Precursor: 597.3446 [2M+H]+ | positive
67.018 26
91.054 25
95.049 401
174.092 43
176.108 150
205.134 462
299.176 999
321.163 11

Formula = C18H22N2O2
Fragments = 299.176 C18H23N2O2+, 205.134 C12H17N2O+, 95.049 C6H7O+
Diagnostic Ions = 91.054 = benzyl/tropylium
Smiles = CN1C(=O)CC(CNC(=O)C=C2CCC2)C1c1ccccc1
Name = 2-cyclobutylidene-N-{[(2R,3S)-1-methyl-5-oxo-2-phenylpyrrolidin-3-yl]methyl}acetamide
Instrument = Bruker timsTOF Pro 2
Collision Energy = 20/40/60 eV combined
Ccs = 253.4
